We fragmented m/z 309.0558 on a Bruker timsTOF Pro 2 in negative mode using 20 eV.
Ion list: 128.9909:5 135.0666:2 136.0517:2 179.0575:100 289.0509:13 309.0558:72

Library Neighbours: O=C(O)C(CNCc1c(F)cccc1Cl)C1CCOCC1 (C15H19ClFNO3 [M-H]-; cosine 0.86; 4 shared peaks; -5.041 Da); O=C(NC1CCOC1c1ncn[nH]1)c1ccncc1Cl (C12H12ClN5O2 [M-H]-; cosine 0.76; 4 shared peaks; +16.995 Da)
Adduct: [M-H]-
Candidate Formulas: C13H12ClFN4O2 (-0.7 ppm), C13H20ClFOS2 (+0.8 ppm), C8H9F3N6O4 (-2.1 ppm), C11H16FO7P (+4.2 ppm), C7H16F2N2O7S (-5.0 ppm); 75 CHNOPSFCl formulas within 10 ppm
Formula: C13H12ClFN4O2
Fragments: 289.0509 C13H10ClN4O2-; 179.0575 C7H7N4O2-; 128.9909 C6H3ClF-
Smiles: C1COC(c2ncn[nH]2)C1NC(=O)c1cccc(Cl)c1F
